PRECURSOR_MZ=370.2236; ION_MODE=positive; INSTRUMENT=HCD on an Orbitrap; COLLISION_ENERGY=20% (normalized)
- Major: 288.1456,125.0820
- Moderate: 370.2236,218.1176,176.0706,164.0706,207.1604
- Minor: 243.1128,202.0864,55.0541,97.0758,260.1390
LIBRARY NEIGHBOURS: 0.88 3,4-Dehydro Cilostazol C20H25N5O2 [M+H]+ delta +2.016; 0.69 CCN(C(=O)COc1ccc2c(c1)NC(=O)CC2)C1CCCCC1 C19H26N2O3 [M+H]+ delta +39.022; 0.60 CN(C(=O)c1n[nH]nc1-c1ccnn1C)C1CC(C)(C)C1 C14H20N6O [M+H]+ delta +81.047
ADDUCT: [M+H]+
NEUTRAL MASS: 369.2165
CANDIDATE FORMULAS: C20H27N5O2 (-0.4 ppm), C11H29FN9O2P (-0.7 ppm), C12H31N7O4S (+1.4 ppm), C15H28ClN9 (+1.9 ppm), C14H33Cl2N7 (-3.0 ppm); 16 CHNOPSFCl formulas within 5 ppm
FORMULA: C20H27N5O2
SMILES: O=C1CCc2cc(OCCCCc3nnnn3C3CCCCC3)ccc2N1
NAME: cilostazol
